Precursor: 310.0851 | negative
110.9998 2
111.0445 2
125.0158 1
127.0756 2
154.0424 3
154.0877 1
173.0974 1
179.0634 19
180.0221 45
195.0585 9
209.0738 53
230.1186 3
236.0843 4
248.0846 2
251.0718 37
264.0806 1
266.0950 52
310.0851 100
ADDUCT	[M-H]-
NEUTRAL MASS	311.0924
FORMULA	C15H18ClNO4
NEUTRAL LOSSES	CO2 (carbon dioxide) to 266.0950
SMILES	CN(CC(=O)O)C(=O)C1(c2ccc(Cl)cc2)CCOCC1
INSTRUMENT	Bruker timsTOF Pro 2
COLLISION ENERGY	20 eV
CCS	172.7
